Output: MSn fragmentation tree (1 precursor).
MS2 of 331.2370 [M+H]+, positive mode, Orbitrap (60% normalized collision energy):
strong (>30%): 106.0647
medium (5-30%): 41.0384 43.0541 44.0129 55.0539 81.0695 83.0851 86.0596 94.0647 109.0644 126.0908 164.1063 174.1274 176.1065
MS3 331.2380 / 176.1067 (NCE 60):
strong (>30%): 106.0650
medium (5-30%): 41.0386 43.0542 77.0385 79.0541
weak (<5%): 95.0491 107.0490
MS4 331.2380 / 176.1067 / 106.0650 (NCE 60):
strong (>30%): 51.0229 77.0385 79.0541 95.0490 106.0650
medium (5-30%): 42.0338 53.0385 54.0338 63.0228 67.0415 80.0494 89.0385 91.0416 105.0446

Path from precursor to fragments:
C20H31N2O2+, minus C9H17NO gives C11H14NO+, minus C4H6O gives C7H8N+
1. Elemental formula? C20H30N2O2
2. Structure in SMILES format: CC(C)NC(=O)C1(c2ccc(NC(=O)C(C)C)cc2)CCCCC1
